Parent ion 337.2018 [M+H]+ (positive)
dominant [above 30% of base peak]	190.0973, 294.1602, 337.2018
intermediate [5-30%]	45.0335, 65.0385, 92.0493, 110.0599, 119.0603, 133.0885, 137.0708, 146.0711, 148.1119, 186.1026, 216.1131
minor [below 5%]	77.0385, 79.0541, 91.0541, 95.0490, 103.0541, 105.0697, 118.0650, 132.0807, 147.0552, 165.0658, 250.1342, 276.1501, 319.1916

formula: C20H24N4O
fragments: 294.1602 C18H20N3O+, 216.1131 C12H14N3O+, 190.0973 C10H12N3O+, 186.1026 C11H12N3+, 148.1119 C10H14N+, 146.0711 C8H8N3+, 133.0885 C9H11N+, 119.0603 C7H7N2+
smiles: Cc1ccc(C)c(N2CCN(C(=O)c3cc(C4CC4)ncn3)CC2)c1
instrument: Orbitrap ID-X, MSn scans merged into one pseudo-MS2
collision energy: NCE 20/30/40/60 merged
